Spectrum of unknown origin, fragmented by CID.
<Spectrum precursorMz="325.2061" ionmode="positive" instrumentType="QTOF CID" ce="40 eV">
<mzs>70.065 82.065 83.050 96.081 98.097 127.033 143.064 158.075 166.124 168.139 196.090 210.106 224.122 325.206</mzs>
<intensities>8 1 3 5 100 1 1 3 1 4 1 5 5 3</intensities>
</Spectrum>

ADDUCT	[M+H]+
FORMULA	C16H28N4OS
GROUPS	tertiary amine; aniline nitrogen; piperidine
SMILES	CC(C)Cc1nsc(NC2CCN(CC3CCOC3)CC2)n1
